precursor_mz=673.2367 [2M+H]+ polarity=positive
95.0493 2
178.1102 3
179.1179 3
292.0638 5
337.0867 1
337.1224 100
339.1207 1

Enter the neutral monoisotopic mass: 336.1144
Elemental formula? C16H20N2O4S
Elucidated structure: o1c(C)cc(S(=O)(=O)Nc2cc(C(=O)N(C)C)ccc2C)c1C
MS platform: Bruker timsTOF Pro 2
Energy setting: 40 eV
Collision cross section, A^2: 247.7
